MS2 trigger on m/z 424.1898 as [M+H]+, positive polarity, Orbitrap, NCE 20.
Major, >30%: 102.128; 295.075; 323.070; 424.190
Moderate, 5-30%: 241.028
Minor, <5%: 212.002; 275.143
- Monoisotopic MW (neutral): 423.1828
- Formula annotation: C20H29N3O5S
- Fragment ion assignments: 323.070 C14H15N2O5S+; 295.075 C13H15N2O4S+; 241.028 C9H9N2O4S+; 212.002 C8H6NO4S+; 102.128 C6H16N+
- Neutral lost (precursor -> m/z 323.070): C6H15N
- Tentative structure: C(CC)N(CCC)C(=O)C1CCN(S(=O)(=O)c2ccc3c(c2)NC(=O)CO3)CC1
